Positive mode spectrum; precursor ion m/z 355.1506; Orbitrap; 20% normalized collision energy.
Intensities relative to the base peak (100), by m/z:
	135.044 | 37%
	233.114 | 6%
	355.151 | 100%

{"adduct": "[M+H]+", "precursor_ion": "C17H19N6O3+", "diagnostic_ions": "135.044 = methylenedioxybenzyl or methoxybenzoyl", "formula": "C17H18N6O3", "groups": "methoxy, benzene ring, pyrimidine", "name": "N~2~-(1,3-benzodioxol-5-ylmethyl)-N~4~-(2-methoxyethyl)pteridine-2,4-diamine", "smiles": "COCCNc1nc(NCc2ccc3c(c2)OCO3)nc2nccnc12"}
